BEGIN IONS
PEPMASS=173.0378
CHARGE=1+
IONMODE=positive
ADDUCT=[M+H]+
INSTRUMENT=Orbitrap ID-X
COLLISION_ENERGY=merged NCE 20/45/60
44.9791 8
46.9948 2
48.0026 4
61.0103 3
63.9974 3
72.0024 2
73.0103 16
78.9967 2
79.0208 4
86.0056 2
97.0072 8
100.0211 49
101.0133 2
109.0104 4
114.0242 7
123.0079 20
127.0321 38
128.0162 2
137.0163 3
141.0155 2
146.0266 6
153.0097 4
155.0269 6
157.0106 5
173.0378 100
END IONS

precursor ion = C6H9N2O2S+
formula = C6H8N2O2S
smiles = Cc1csc(NCC(=O)O)n1
